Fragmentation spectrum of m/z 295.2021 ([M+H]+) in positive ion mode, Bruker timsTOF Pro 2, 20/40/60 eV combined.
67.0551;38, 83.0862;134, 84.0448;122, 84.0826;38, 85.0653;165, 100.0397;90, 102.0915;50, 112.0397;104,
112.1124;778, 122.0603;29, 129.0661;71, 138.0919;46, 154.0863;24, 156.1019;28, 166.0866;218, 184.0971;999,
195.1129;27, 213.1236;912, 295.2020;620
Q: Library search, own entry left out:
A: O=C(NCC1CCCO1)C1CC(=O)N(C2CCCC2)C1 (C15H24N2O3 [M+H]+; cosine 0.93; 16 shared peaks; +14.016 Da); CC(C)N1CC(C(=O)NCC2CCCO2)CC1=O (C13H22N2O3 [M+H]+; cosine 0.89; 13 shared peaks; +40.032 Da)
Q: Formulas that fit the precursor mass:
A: C16H26N2O3 (+1.6 ppm), C13H27FN2O4 (-2.3 ppm), C16H26F4 (-7.6 ppm), C13H30N2O3S (-9.8 ppm), C14H25F3N2O (+9.9 ppm); 14 CHNOPSFCl formulas within 10 ppm
Q: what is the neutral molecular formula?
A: C16H26N2O3
Q: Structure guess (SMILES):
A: O=C(NCC1CCCO1)C1CC(=O)N(C2CCCCC2)C1
